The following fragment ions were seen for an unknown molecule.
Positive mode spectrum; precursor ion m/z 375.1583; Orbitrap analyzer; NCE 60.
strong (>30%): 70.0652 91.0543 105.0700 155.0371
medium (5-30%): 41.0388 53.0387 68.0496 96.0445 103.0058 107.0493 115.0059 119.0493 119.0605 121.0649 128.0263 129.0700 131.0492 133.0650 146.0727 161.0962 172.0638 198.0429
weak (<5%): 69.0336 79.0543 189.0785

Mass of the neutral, [M+H]+ basis: 375.1583 - 1.0073 = 374.1510 Da
Mass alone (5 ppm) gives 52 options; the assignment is C19H23ClN4O2, error +0.2 ppm, RDBE 10.
Fragment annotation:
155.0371 C7H8ClN2+, loss of C12H16N2O2
105.0700 C8H9+, loss of C11H15ClN4O2
103.0058 C3H4ClN2+, loss of C16H20N2O2
91.0543 C7H7+, loss of C12H17ClN4O2
70.0652 C4H8N+, loss of C15H16ClN3O2; pyrrolinium (proline/pyrrolidine immonium)
Cleaved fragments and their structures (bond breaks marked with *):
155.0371 *CCC(C*)n1cc(Cl)cn1
103.0058 *n1cc(Cl)cn1
Verdict: COc1ccccc1C1(CNC(=O)N2CCC(n3cc(Cl)cn3)C2)CC1 (formula C19H23ClN4O2).
